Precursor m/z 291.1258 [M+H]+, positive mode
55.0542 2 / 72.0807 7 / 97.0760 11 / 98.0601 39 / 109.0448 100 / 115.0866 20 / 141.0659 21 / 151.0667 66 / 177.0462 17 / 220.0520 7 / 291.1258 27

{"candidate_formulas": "C15H19N2O2P (+0.4 ppm), C14H15FN4O2 (+2.1 ppm), C14H23FOS2 (+3.8 ppm), C13H20ClFN2O2 (-4.2 ppm), C11H19ClF4N2 (+4.3 ppm); 13 CHNOPSFCl formulas within 5 ppm", "formula": "C14H15FN4O2", "fragments": "177.0462 C9H6FN2O+; 151.0667 C8H8FN2+; 115.0866 C5H11N2O+; 109.0448 C7H6F+; 98.0601 C5H8NO+", "groups": "urea; benzene ring; pyrrolidine; aryl fluoride", "smiles": "O=C(Nc1nc(Cc2ccc(F)cc2)no1)N1CCCC1", "name": "N-{3-[(4-fluorophenyl)methyl]-1,2,4-oxadiazol-5-yl}pyrrolidine-1-carboxamide", "instrument": "Orbitrap ID-X", "collision_energy": "15% (normalized)"}
